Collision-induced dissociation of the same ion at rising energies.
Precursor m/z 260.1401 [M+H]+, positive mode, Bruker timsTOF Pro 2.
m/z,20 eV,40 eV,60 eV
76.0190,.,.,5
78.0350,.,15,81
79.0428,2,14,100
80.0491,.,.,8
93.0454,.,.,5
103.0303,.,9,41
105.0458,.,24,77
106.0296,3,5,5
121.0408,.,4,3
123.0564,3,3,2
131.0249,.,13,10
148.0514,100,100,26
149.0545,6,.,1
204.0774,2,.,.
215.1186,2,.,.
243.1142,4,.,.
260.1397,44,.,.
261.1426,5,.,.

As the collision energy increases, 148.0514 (C7H6N3O+) gives way to 79.0428 (C5H5N+) as the dominant ion.
{"fragments": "148.0514 C7H6N3O+, 131.0249 C7H3N2O+, 105.0458 C6H5N2+, 103.0303 C6H3N2+, 79.0428 C5H5N+, 78.0350 C5H4N+", "formula": "C14H17N3O2", "smiles": "CC1(C)CC(c2noc(-c3cccnc3)n2)CCO1"}
